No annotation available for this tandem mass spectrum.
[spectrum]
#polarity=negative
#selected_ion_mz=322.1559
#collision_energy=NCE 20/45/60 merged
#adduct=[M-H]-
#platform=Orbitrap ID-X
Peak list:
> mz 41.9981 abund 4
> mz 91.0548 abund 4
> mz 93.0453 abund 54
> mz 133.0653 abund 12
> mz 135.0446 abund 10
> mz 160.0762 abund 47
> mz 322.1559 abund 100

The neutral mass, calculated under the [M-H]- assumption, is 322.1559 + 1.0073 = 323.1632 Da.
For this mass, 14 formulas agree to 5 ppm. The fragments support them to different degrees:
C9H19F2N9O2 +0.6 ppm, 100%
C19H21N3O2 -0.6 ppm, 100%
C16H22FN3O3 -4.2 ppm, 100%
Result: C19H21N3O2 (-0.6 ppm, RDBE 11). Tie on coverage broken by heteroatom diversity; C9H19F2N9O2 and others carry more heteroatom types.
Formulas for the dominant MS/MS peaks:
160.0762 C10H10NO-, loss of C9H10N2O
133.0653 C9H9O-, loss of C10H11N3O
93.0453 C5H5N2-, loss of C14H15NO2
91.0548 C7H7-, loss of C12H13N3O2
41.9981 CNO-, loss of C18H20N2O; cyanate
Fragment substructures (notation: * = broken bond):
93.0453 *Nc1ccncc1
91.0548 *c1ccc(C)cc1
These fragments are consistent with 1-(4-methylbenzoyl)-N-(pyridin-4-yl)piperidine-3-carboxamide, C19H21N3O2 (c1(C(=O)N2CCCC(C(=O)Nc3ccncc3)C2)ccc(C)cc1).
The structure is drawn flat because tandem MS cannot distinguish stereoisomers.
